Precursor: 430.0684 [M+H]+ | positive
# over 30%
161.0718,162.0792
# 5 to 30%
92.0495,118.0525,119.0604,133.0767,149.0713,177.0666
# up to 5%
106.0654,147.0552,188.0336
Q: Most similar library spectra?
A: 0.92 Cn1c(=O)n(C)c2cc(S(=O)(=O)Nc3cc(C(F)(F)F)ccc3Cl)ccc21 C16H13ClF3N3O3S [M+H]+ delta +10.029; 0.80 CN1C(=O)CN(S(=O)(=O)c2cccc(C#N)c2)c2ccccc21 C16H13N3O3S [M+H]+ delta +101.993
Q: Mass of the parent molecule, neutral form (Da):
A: 429.0606
Q: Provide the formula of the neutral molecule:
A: C17H14F3N3O5S
Q: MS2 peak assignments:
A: 162.0792 C9H10N2O+, 119.0604 C7H7N2+, 92.0495 C6H6N+
Q: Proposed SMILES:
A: C(F)(F)(F)c1cc(NS(=O)(=O)c2ccc3c(c2)n(C)c(=O)n3C)ccc1C(=O)O
Q: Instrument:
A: Bruker timsTOF Pro 2
Q: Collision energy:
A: 60 eV
Q: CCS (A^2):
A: 179.8
